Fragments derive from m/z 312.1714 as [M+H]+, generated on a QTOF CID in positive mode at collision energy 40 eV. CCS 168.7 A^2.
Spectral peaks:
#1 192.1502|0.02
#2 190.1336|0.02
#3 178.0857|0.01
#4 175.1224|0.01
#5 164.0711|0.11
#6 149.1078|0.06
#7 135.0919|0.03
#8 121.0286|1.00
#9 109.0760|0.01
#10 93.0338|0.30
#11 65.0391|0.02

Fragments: 164.0711 C9H10NO2+, 121.0286 C7H5O2+, 93.0338 C6H5O+
Formula: C18H21N3O2
Rdbe: 10
Smiles: Cc1cccc(N2CCN(C(=O)c3cccc(O)c3)C(C)C2)n1
